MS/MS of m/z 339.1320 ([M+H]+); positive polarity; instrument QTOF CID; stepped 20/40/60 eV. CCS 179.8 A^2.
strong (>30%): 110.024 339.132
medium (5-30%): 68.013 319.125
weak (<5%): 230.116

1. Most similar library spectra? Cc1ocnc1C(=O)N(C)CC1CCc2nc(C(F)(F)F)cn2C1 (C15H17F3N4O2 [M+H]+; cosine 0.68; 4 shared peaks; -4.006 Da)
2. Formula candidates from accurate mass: C12H23FN4O2S2 (+0.2 ppm), C13H23ClN2O6 (+0.8 ppm), C12H15FN8O3 (-1.2 ppm), C17H17F3N2O2 (+1.5 ppm); 71 CHNOPSFCl formulas within 10 ppm
3. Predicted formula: C17H17F3N2O2
4. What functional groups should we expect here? amide; benzene ring; piperidine; trifluoromethyl
5. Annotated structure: Cc1ocnc1C(=O)N1CCC(c2ccc(C(F)(F)F)cc2)CC1
